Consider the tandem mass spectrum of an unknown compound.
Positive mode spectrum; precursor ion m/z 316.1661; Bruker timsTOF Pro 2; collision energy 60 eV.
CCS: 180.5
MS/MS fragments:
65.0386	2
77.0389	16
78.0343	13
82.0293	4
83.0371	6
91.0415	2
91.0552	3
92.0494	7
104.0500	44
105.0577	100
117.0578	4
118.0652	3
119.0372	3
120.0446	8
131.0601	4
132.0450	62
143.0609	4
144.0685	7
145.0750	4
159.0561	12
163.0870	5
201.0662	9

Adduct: [M+H]+
Neutral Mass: 315.1583
Precursor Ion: C17H22N3O3+
Fragments: 132.0450 C8H6NO+; 105.0577 C7H7N+; 104.0500 C7H6N+
Diagnostic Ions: 77.0389 = phenyl
Formula: C17H21N3O3
Rdbe: 9
Groups: amide, aniline nitrogen, benzene ring
Smiles: CN(C(=O)c1ccc(NCc2ccon2)cc1)C1CCOCC1
